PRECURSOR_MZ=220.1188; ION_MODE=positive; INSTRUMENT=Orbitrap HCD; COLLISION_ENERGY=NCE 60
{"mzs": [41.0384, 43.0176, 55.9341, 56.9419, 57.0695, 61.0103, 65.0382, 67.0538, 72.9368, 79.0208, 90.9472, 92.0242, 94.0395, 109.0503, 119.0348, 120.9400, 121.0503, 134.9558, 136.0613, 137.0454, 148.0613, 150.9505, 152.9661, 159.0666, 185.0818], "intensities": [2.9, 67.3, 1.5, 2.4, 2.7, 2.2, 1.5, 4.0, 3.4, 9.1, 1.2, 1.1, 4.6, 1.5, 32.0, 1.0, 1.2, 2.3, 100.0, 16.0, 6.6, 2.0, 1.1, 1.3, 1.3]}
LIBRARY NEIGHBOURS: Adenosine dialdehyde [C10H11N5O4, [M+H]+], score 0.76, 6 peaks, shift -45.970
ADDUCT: [M+H]+
CANDIDATE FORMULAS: C10H13N5O (-2.2 ppm), C5H13F4N5 (+3.7 ppm), C9H17NO5 (+3.9 ppm); 4 CHNOPSFCl formulas within 5 ppm
FORMULA: C10H13N5O
PRECURSOR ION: C10H14N5O+
DIAGNOSTIC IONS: 136.0613 = protonated adenine
RDBE: 7
SMILES: CC(=CCNc1ncnc2nc[nH]c12)CO
NAME: trans-Zeatin
REPORTED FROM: Zea mays, Solanum lycopersicum, Arabidopsis thaliana, Agrobacterium tumefaciens and 10 more
